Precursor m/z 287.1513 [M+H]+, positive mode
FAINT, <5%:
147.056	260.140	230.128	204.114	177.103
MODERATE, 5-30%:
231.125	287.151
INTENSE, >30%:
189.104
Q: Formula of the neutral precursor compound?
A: C15H18N4O2
Q: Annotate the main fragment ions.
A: 231.125 C12H15N4O+; 189.104 C11H13N2O+; 147.056 C8H7N2O+
Q: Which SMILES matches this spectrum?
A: CCCn1c(=O)n(Cc2noc(CC)n2)c2ccccc21
Q: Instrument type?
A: Bruker timsTOF Pro 2
Q: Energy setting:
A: 20 eV
Q: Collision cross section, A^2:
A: 165.1
